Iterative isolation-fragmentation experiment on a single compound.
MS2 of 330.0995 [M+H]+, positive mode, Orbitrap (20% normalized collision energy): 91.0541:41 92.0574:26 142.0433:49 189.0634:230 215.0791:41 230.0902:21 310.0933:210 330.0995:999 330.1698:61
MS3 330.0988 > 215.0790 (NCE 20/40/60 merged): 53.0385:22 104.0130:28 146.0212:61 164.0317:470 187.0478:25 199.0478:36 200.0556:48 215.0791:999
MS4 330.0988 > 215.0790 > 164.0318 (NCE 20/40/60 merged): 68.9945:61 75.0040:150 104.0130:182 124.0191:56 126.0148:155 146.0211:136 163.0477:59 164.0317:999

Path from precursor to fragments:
C13H15F3N5S+ -(C3H5N3S)-> C10H10F3N2+ -(CH6FN)-> C9H4F2N+
Molecular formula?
C13H14F3N5S
Best-matching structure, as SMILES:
Cc1nsc(N2CCN(c3ccc(C(F)(F)F)cn3)CC2)n1
